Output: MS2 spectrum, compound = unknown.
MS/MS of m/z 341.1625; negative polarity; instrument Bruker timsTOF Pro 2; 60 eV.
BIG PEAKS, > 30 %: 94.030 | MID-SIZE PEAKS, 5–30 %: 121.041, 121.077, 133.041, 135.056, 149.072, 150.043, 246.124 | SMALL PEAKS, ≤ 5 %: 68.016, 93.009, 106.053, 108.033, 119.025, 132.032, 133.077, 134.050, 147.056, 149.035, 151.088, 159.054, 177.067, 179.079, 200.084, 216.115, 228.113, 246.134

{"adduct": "[M-H]-", "formula": "C18H22N4O3", "name": "2-({1-[3-(oxan-4-yl)-1H-pyrazole-4-carbonyl]pyrrolidin-3-yl}oxy)pyridine", "smiles": "O=C(c1c[nH]nc1C1CCOCC1)N1CCC(Oc2ccccn2)C1"}
